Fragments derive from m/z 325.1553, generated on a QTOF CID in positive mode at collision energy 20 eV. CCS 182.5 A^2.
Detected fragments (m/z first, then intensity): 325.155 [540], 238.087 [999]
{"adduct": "[M+H]+", "candidate_formulas": "C19H20N2O3 (+1.9 ppm), C16H27ClF2S (-3.0 ppm), C14H21ClN6O (+4.6 ppm); 42 CHNOPSFCl formulas within 10 ppm", "formula": "C19H20N2O3", "name": "N-[5-(3-methoxyazetidine-1-carbonyl)-2-methylphenyl]benzamide", "smiles": "c1(NC(=O)c2ccccc2)cc(C(=O)N2CC(OC)C2)ccc1C"}
